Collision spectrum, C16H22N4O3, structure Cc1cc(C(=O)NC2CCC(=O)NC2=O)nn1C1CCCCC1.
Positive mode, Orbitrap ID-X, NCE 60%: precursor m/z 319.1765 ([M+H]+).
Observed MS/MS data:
| m/z | rel. int. | ion |
|---|---|---|
| 53.039 | 5 | C4H5+ |
| 55.054 | 17 | C4H7+ |
| 83.086 | 7 | C6H11+ |
| 95.024 | 4 | C4H3N2O+ |
| 109.040 | 53 | C5H5N2O+ |
| 127.050 | 100 | C5H7N2O2+ |
| 136.040 | 3 |  |
| 209.130 | 2 |  |
